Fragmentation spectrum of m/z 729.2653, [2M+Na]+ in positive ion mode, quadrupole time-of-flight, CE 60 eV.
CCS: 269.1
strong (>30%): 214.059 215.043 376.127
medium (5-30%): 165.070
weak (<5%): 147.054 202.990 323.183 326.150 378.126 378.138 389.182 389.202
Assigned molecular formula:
C19H19N3O4
Which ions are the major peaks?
376.127 C19H19N3NaO4+; 214.059 C9H9N3NaO2+
Inferred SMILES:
Cc1ccc(C(CC(=O)O)NC(=O)Cn2c(=O)[nH]c3ccccc32)cc1
